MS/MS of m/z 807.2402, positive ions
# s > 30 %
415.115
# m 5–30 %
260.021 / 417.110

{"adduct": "[2M+Na]+", "formula": "C18H21ClN4O4", "instrument": "Bruker timsTOF Pro 2", "collision_energy": "40 eV", "ccs": "273.5"}
